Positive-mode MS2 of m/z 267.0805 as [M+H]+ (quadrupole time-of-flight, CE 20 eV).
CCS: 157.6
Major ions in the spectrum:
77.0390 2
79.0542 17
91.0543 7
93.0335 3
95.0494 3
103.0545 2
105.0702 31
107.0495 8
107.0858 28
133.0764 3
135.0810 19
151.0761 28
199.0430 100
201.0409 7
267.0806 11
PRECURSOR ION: C12H15N2O3S+
FRAGMENTS: 199.0430 C9H11O3S+, 107.0858 C8H11+, 105.0702 C8H9+
FORMULA: C12H14N2O3S
RDBE: 7
GROUPS: methoxy, benzene ring, imidazole
NAME: 1-(5-ethyl-2-methoxybenzenesulfonyl)-1H-imidazole
SMILES: CCc1ccc(OC)c(S(=O)(=O)n2ccnc2)c1
